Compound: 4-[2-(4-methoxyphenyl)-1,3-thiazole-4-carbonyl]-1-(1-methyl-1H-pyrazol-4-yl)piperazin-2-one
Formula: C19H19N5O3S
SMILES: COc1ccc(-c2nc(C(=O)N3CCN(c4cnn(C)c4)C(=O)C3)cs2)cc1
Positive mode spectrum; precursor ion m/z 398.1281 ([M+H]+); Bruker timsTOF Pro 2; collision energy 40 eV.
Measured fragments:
peak_mz = [133.053,139.021,146.060,190.033,217.044,218.028,220.025,261.070,311.120,339.115,354.139,398.128]
abundance = [4,2,29,24,6,100,6,16,4,7,9,3]
